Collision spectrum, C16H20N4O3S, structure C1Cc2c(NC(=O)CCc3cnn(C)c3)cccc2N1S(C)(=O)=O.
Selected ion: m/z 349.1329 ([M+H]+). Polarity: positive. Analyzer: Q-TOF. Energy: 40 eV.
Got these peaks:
m (5-30%)	117.058 110.085
s (above 30% of base peak)	269.141 137.072 134.084 133.077 95.061
CCS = 167.9
